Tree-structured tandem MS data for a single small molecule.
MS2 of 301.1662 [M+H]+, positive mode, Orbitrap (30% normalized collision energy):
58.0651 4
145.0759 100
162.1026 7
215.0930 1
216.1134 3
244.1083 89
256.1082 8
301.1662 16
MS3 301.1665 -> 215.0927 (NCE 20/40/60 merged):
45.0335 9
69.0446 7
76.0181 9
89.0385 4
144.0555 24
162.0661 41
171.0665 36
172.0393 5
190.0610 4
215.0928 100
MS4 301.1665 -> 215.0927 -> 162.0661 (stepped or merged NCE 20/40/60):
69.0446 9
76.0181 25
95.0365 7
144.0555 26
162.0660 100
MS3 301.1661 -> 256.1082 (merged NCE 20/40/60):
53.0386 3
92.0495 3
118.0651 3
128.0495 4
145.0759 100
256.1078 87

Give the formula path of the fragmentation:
C16H21N4O2+ -(C2H7N)-> C14H14N3O2+
Chemical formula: C16H20N4O2. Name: 1-ethyl-N-[(1-methyl-1H-1,3-benzodiazol-2-yl)methyl]-5-oxopyrrolidine-3-carboxamide. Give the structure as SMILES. CCN1CC(C(=O)NCc2nc3ccccc3n2C)CC1=O.
